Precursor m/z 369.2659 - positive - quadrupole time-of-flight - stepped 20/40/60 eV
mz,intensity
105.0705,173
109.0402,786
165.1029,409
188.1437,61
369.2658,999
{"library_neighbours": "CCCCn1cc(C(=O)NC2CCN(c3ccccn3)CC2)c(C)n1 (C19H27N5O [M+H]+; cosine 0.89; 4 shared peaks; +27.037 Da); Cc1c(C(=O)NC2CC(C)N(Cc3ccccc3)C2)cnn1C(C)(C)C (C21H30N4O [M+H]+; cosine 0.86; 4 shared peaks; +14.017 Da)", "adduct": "[M+H]+", "formula": "C22H32N4O", "smiles": "CCC(C)n1ncc(C(=O)NC2CCN(Cc3cccc(C)c3)CC2)c1C", "name": "1-(butan-2-yl)-5-methyl-N-{1-[(3-methylphenyl)methyl]piperidin-4-yl}-1H-pyrazole-4-carboxamide"}
